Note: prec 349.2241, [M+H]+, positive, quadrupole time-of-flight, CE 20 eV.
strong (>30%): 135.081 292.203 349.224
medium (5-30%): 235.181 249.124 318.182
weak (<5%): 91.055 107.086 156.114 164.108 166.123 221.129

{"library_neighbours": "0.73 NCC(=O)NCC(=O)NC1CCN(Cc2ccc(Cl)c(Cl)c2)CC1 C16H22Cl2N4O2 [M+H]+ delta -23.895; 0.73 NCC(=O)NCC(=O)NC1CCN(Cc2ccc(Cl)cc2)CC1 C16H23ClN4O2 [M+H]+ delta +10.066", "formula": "C18H28N4O3", "groups": "amide, tertiary amine, urea, benzene ring, piperazine", "smiles": "CCOc1ccccc1CN1CCN(C(=O)CNC(=O)NC)C(C)C1"}
